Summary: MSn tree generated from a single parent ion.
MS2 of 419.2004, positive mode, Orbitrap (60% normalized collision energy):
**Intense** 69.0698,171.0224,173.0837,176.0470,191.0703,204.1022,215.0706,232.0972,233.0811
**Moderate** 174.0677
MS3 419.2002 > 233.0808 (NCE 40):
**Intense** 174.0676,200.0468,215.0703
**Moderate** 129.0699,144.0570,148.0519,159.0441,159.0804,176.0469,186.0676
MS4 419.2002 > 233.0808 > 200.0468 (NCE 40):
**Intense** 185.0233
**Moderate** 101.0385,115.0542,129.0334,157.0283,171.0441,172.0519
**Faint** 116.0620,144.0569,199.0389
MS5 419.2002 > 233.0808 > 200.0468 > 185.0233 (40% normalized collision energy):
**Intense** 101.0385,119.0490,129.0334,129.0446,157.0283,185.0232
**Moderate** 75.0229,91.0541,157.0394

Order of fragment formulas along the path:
C22H31N2O4S+ -(C9H18N2S)-> C13H13O4+ -(CH5O)-> C12H8O3+ -(CH3)-> C11H5O3+
In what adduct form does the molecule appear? [M+H]+
What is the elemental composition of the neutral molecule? C22H30N2O4S
Please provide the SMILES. COc1ccc(OC)c(C2NC(=S)NC(C)=C2C(=O)OC2CCC(C)C(C)C2)c1
